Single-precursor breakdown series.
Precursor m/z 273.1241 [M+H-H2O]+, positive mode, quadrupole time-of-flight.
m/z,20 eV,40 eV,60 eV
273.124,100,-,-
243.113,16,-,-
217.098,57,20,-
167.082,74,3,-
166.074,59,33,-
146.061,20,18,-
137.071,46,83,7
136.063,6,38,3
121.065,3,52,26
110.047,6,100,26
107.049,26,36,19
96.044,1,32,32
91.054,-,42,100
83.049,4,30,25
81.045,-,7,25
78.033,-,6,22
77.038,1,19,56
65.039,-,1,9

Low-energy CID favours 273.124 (C15H17N2O3+), whereas high-energy CID favours 91.054 (C7H7+).
- From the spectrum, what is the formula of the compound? C15H18N2O4
- Connectivity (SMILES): OCc1ccc(OCc2nnc(C3CCCOC3)o2)cc1
